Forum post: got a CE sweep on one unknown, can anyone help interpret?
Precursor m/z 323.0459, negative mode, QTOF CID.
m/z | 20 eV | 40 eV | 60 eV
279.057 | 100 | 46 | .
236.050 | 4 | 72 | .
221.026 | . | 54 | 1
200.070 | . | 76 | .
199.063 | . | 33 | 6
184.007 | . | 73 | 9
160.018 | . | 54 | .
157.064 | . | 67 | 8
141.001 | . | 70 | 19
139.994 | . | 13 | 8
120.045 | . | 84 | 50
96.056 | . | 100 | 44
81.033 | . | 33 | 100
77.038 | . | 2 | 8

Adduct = [M-H]-
Fragments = 279.057 C11H11N4O3S-; 236.050 C10H10N3O2S-; 184.007 C7H6NO3S-; 160.018 C4H6N3O2S-; 141.001 C6H5O2S-; 139.994 C4H2N3OS-; 120.045 C7H6NO-; 96.056 C4H6N3-
Formula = C12H12N4O5S
Smiles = Cn1nc(NS(=O)(=O)c2cccc(C(N)=O)c2)cc1C(=O)O
Name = 3-(3-carbamoylbenzenesulfonamido)-1-methyl-1H-pyrazole-5-carboxylic acid
